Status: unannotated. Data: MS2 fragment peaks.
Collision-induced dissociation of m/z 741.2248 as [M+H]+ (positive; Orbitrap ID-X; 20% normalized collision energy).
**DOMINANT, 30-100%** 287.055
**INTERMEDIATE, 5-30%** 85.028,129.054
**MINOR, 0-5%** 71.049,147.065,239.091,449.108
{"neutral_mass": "740.2164", "formula": "C33H40O19", "rdbe": "14", "np_class": "Shikimates and Phenylpropanoids > Flavonoids > Flavonols", "smiles": "CC1OC(OCC2OC(Oc3c(-c4ccc(O)cc4)oc4cc(O)cc(O)c4c3=O)C(OC3OC(C)C(O)C(O)C3O)C(O)C2O)C(O)C(O)C1O", "name": "Clitorin"}
